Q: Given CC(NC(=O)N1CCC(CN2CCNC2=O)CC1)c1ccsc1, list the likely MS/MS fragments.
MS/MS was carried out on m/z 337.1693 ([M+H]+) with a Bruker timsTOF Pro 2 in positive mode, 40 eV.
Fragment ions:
99.056 <100> C4H7N2O+; 210.124 <68> C10H16N3O2+; 111.027 <57> C6H7S+
167.118 <11> C9H15N2O+; 98.097 <9> C6H12N+; 87.055 <6> C3H7N2O+
184.144 <4> C9H18N3O+; 77.038 <3> C6H5+; 113.022 <3>
153.012 <3> C6H5N2OS+; 82.065 <3> C5H8N+; 124.075 <2> C7H10NO+
